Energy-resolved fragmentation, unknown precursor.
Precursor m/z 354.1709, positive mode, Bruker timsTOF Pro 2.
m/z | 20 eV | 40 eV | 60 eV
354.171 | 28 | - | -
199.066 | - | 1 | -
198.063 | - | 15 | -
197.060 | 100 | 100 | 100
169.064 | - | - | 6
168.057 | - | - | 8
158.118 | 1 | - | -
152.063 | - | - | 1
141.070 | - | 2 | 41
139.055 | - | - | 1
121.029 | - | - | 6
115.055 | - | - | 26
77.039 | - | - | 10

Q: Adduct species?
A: [M+H]+
Q: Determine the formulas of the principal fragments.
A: 197.060 C13H9O2+; 141.070 C11H9+
Q: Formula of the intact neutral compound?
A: C21H23NO4
Q: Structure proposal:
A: CCOC(=O)C1CCN(C(=O)c2ccccc2Oc2ccccc2)CC1
